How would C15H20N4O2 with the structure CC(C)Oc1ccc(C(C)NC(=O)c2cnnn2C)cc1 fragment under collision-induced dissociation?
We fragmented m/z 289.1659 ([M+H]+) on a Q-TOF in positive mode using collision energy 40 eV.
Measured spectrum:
strong (>30%): 84.0559 [C3H6N3+] 121.0653 [C8H9O+] 127.0621 [C4H7N4O+]
medium (5-30%): 77.0385 [C6H5+] 91.0545 [C7H7+] 93.0702 [C7H9+] 103.0545 [C8H7+]
